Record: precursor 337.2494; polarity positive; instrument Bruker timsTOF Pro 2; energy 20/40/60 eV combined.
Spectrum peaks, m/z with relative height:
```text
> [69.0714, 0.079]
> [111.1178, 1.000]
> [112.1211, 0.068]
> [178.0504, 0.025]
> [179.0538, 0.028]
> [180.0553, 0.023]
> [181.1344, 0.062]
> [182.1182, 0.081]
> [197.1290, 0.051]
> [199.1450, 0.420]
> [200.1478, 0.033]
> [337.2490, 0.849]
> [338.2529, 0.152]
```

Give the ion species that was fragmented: [M+H]+
What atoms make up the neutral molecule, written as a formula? C19H32N2O3
SMILES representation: CC1(C(=O)N2CCC(C3OCCC3C(N)=O)CC2)CCCCCC1
Which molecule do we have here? (2R,3S)-2-[1-(1-methylcycloheptanecarbonyl)piperidin-4-yl]oxolane-3-carboxamide
